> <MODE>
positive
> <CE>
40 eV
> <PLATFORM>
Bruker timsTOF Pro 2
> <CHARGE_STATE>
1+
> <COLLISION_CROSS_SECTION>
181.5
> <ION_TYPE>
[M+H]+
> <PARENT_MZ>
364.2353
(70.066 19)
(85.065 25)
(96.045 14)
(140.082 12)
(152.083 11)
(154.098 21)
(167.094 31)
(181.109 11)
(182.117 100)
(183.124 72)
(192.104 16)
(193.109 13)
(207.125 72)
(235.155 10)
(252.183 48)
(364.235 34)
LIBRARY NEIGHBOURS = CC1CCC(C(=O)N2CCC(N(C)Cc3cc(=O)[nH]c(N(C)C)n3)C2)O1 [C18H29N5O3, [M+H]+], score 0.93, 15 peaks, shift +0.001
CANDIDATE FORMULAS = C18H29N5O3 (+2.7 ppm), C18H37NO2S2 (+4.0 ppm), C15H33N5O3S (-6.6 ppm); 19 CHNOPSFCl formulas within 10 ppm
FORMULA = C18H29N5O3
FRAGMENTS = 252.183 C12H22N5O+, 207.125 C10H15N4O+, 183.124 C8H15N4O+, 182.117 C10H16NO2+, 167.094 C7H11N4O+
DIAGNOSTIC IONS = 70.066 = pyrrolinium (proline/pyrrolidine immonium)
SMILES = CN(C)c1nc(CN(C)C2CCN(C(=O)C3CCCOC3)C2)cc(=O)[nH]1
